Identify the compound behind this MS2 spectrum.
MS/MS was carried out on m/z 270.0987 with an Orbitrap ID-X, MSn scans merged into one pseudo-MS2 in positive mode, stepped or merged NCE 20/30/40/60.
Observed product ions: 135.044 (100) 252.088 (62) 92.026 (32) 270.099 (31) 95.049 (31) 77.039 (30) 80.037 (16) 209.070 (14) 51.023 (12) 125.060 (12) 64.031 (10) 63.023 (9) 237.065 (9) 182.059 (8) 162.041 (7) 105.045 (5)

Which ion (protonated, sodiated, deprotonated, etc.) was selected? [M+H]+
Calculate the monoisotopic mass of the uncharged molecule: 269.0913
Precursor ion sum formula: C13H12N5O2+
Give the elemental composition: C13H11N5O2
Enter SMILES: COc1ccc(C(=O)Nc2nc3ncccn3n2)cc1
